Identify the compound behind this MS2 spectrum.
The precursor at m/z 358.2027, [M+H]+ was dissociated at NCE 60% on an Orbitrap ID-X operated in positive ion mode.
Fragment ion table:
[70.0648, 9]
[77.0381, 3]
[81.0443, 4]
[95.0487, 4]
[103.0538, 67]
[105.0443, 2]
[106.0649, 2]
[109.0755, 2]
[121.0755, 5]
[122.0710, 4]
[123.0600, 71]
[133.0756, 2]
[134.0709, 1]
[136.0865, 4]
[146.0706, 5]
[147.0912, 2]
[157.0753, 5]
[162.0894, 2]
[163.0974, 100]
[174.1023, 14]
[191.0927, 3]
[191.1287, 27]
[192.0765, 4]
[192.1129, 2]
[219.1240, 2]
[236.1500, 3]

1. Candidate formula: C19H24FN5O
2. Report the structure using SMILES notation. n1c(C(N)=O)nc(N2CCC(NC(C)c3ccccc3F)C2)c(C)c1C
